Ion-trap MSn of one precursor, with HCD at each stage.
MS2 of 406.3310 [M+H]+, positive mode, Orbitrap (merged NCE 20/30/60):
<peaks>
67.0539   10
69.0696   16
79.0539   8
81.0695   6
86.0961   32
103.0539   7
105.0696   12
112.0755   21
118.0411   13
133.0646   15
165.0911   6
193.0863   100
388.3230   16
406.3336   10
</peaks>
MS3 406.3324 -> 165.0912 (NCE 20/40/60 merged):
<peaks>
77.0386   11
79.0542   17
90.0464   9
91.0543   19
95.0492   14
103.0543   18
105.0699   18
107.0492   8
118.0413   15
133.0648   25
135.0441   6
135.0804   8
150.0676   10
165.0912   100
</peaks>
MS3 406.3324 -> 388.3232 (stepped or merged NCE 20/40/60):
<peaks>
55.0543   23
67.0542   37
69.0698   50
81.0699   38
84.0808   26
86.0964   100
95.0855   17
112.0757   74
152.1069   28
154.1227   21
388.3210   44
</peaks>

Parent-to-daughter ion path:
C25H44NO3+ -(H2O)-> C25H42NO2+
{"formula": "C25H43NO3", "class": "N-acylpiperidines", "smiles": "CCCCCC=CC(CCCCCCCC=CC=CC(=O)N1CCCCC1)OO"}
